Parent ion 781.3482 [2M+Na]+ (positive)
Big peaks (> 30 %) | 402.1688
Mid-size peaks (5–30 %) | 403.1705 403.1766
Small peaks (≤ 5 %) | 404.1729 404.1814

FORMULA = C23H25NO4
RDBE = 12
INSTRUMENT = Bruker timsTOF Pro 2
COLLISION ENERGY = 20 eV
CCS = 272.6
